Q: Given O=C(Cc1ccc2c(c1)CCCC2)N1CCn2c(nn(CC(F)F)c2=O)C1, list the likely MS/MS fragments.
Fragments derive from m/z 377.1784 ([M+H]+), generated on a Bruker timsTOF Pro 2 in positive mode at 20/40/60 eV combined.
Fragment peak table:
377.180 (100), 306.142 (3), 205.090 (44), 185.084 (2), 162.048 (3), 145.102 (76), 143.086 (3), 130.079 (7), 129.070 (3), 117.071 (12), 115.055 (4), 105.071 (7), 91.055 (4)
Collision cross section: 197.6
